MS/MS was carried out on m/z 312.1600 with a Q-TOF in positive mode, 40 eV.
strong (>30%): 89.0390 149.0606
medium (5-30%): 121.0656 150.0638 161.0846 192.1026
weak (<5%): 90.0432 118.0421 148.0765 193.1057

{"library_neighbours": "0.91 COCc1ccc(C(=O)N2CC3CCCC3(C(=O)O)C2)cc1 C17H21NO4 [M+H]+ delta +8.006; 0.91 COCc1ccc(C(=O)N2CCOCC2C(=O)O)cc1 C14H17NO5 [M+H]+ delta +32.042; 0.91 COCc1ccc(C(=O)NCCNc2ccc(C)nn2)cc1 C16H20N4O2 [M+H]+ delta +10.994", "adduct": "[M+H]+", "candidate_formulas": "C12H21N7OS (-0.3 ppm), C19H21NO3 (+1.9 ppm), C12H18FN7O2 (+6.8 ppm), C13H26ClNO5 (+8.9 ppm); 29 CHNOPSFCl formulas within 10 ppm", "formula": "C19H21NO3", "precursor_ion": "C19H22NO3+", "fragments": "192.1026 C11H14NO2+; 161.0846 C10H11NO+; 149.0606 C9H9O2+; 148.0765 C9H10NO+; 121.0656 C8H9O+; 89.0390 C7H5+", "smiles": "COCc1ccc(C(=O)N2CCOCC2c2ccccc2)cc1"}
